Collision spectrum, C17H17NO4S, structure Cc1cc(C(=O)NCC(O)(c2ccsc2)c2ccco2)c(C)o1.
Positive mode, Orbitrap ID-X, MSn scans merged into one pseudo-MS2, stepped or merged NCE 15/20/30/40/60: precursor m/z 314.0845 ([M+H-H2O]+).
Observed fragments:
       m/z  intensità
   43.0178      0.455
   53.0385      0.177
   81.0332      0.189
   95.0489      0.025
  123.0437      1.000
  314.0847      0.027
